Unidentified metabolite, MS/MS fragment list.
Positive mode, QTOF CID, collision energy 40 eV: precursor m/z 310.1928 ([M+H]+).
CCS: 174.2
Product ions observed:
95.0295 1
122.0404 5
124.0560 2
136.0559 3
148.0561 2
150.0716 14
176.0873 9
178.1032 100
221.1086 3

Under [M+H]+, neutral M equals 310.1928 - 1.0073 = 309.1855 Da.
My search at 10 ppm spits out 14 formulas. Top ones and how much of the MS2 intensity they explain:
C16H24FN3O2 +0.9 ppm, 100%
C19H23N3O +4.6 ppm, 0%
C9H21F2N9O +5.9 ppm, 80%
C11H27N5O3S +6.7 ppm, 21%
C12H20FN9 +9.6 ppm, 98%
Explained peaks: C16H24FN3O2 ties C12H20FN9. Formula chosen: C16H24FN3O2 (+0.9 ppm, RDBE 6).
Product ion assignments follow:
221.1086 C12H14FN2O+, loss of C4H11NO
178.1032 C11H13FN+, loss of C5H12N2O2
176.0873 C11H11FN+, loss of C5H14N2O2
150.0716 C9H9FN+, loss of C7H16N2O2
136.0559 C8H7FN+, loss of C8H18N2O2
122.0404 C7H5FN+, loss of C9H20N2O2
Observed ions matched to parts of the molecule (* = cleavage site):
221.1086 *C(=O)NC1CCCN(c2cccc(F)c2)C1
178.1032 *C1CCCN(c2cccc(F)c2)C1
176.0873 *C1CCCN(c2cccc(F)c2)C1
The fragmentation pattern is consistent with CCC(CO)NC(=O)NC1CCCN(c2cccc(F)c2)C1, formula C16H24FN3O2.
